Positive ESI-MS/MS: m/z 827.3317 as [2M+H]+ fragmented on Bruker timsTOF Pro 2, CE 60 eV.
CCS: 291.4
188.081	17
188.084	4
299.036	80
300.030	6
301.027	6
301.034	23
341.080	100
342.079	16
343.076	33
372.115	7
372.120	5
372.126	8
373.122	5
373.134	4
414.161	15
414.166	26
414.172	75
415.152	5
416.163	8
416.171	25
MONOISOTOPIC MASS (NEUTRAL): 413.1619
Molecular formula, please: C21H24ClN5O2
Top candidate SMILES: CC(C)CNC(=O)c1ccc(NC(=O)c2cnc3c(cnn3C(C)C)c2)cc1Cl
What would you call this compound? N-{3-chloro-4-[(2-methylpropyl)carbamoyl]phenyl}-1-(propan-2-yl)-1H-pyrazolo[3,4-b]pyridine-5-carboxamide
